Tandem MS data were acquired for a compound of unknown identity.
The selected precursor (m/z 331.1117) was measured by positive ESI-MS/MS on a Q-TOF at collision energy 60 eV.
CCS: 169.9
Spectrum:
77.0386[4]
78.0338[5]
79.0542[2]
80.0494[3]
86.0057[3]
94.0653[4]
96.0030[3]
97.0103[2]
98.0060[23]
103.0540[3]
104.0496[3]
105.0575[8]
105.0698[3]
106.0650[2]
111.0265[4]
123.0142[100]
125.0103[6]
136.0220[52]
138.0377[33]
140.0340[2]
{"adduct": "[M+H]+", "formula": "C17H18N2O3S", "smiles": "O=C(CCc1ccc(C(=O)O)cc1)NC(c1nccs1)C1CC1"}
